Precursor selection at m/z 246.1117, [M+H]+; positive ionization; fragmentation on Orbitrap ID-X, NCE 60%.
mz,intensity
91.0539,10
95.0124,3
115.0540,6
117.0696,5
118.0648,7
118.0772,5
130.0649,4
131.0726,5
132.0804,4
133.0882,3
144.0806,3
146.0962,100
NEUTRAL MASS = 245.1052
FRAGMENTS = 146.0962 C10H12N+, 118.0772 C9H10+, 118.0648 C8H8N+, 115.0540 C9H7+, 91.0539 C7H7+
FORMULA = C14H15NO3
RDBE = 8
GROUPS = carboxylic acid, lactam, benzene ring
SMILES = C1CCc2ccc(N3CC(C(=O)O)CC3=O)cc21
